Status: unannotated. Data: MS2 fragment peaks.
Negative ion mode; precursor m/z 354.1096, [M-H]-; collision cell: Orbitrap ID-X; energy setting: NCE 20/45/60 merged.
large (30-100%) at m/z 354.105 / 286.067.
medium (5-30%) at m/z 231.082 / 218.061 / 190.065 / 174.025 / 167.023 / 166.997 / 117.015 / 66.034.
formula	C19H18FN3OS
smiles	CCN1CCc2nc3sc(C(=O)c4ccc(F)cc4)c(N)c3cc2C1
